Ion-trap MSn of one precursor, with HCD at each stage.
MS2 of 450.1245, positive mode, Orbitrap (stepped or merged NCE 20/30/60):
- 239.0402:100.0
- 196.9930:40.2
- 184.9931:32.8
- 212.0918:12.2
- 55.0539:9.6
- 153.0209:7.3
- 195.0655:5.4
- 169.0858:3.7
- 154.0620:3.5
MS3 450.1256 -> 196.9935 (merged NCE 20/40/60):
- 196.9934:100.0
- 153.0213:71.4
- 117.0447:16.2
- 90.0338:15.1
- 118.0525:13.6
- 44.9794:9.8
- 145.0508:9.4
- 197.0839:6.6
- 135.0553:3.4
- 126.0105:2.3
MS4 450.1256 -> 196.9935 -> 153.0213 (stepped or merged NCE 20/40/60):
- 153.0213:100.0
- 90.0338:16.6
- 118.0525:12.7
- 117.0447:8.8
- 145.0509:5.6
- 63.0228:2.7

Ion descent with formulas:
C21H25ClN3O4S+ -(C13H19NO4)-> C8H6ClN2S+ -(CS)-> C7H6ClN2+
1. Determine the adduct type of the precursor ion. [M+H]+
2. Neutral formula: C21H24ClN3O4S
3. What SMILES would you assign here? COc1cc(C(=O)NC(=S)Nc2cccc(Cl)c2N2CCCC2)cc(OC)c1OC
